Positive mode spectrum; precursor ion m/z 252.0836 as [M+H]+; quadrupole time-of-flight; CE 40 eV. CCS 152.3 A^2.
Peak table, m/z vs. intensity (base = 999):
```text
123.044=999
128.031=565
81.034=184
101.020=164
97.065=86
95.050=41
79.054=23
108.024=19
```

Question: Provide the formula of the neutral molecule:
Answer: C13H11F2NO2
Question: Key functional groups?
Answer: amide, benzene ring, furan, aryl fluoride
Question: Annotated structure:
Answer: Cc1cc(C(=O)Nc2ccc(F)cc2F)c(C)o1
